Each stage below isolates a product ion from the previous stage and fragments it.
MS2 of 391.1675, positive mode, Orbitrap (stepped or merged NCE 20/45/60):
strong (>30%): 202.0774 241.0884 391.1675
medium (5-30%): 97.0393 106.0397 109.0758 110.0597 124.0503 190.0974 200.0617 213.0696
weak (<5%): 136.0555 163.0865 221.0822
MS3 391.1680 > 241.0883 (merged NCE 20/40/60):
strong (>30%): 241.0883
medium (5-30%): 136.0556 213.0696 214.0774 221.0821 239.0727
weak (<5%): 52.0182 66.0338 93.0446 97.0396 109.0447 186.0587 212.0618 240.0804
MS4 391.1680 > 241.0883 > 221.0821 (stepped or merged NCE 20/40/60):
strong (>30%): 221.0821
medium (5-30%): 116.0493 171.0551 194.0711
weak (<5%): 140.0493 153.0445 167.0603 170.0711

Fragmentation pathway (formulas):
C21H20FN6O+ -(C8H10N2O)-> C13H10FN4+ -(FH)-> C13H9N4+
ADDUCT	[M+H]+
FORMULA	C21H19FN6O
SMILES	c1cn2c(NCCC(=O)NCc3ccccn3)c(-c3ccc(F)cc3)nc2cn1
NAME	3-{[2-(4-FLUOROPHENYL)IMIDAZO[1,2-A]PYRAZIN-3-YL]AMINO}-N-[(PYRIDIN-2-YL)METHYL]PROPANAMIDE
